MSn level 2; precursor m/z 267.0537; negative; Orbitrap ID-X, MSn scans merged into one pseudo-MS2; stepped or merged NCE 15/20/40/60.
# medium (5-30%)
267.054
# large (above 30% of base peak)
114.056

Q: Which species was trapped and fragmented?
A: [M-H]-
Q: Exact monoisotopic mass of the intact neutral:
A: 268.0615
Q: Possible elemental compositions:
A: C7H14Cl2N6O (+1.4 ppm), C12H13ClN2O3 (-1.8 ppm), C10H17FO3S2 (+2.5 ppm), C7H13ClF4N2O2 (+3.0 ppm), C12H16Cl2F2 (+4.7 ppm); 16 CHNOPSFCl formulas within 5 ppm
Q: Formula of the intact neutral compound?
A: C12H13ClN2O3
Q: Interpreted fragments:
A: 114.056 C5H8NO2-
Q: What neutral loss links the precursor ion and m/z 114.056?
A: C7H4ClNO
Q: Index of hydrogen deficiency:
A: 7
Q: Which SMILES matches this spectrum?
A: O=C(O)C1CCCN1C(=O)Nc1cccc(Cl)c1
